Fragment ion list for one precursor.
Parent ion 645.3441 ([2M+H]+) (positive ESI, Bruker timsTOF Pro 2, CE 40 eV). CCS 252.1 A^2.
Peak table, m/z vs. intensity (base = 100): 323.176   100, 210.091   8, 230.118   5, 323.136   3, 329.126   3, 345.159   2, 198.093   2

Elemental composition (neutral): C20H22N2O2. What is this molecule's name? 4-[(cyclopentylformamido)methyl]-N-phenylbenzamide. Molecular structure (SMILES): O=C(Nc1ccccc1)c1ccc(CNC(=O)C2CCCC2)cc1.
